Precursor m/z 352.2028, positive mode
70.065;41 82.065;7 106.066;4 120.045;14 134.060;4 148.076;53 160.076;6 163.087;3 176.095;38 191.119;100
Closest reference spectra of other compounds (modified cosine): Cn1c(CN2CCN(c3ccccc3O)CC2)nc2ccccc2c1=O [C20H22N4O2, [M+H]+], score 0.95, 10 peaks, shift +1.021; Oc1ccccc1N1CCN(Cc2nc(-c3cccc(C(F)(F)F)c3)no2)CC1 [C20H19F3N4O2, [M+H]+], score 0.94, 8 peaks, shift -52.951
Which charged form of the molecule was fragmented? [M+H]+
Neutral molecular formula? C21H25N3O2
Write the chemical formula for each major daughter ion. 191.119 C11H15N2O+; 176.095 C10H12N2O+; 148.076 C9H10NO+; 120.045 C7H6NO+; 70.065 C4H8N+
Deduced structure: O=C(CN1CCN(c2ccccc2O)CC1)N1CCCc2ccccc21
Which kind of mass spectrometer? Bruker timsTOF Pro 2
Which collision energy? 40 eV
Collision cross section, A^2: 191.5
